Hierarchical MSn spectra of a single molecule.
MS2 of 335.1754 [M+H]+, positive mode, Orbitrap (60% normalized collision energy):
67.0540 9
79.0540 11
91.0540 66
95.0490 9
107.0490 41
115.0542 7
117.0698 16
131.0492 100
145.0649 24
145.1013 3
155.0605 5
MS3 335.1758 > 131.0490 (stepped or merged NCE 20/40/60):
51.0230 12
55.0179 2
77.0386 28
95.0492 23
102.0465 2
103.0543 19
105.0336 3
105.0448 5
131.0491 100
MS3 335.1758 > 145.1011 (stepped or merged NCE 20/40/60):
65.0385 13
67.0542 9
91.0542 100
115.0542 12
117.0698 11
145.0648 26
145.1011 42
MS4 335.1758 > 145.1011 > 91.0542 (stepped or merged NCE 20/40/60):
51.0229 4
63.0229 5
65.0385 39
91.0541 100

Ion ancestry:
C21H23N2O2+ -(C12H16N2O)-> C9H7O+
C21H23N2O2+ -(C10H10N2O2)-> C11H13+ -(C4H6)-> C7H7+
1. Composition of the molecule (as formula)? C21H22N2O2
2. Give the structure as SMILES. N#Cc1ccc(OCCNC2CC3(CCC3)Oc3ccccc32)cc1
